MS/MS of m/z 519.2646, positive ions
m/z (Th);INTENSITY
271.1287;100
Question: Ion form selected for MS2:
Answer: [2M+Na]+
Question: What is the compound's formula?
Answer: C11H16N6O
Question: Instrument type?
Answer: Bruker timsTOF Pro 2
Question: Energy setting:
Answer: 40 eV
Question: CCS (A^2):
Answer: 235.9
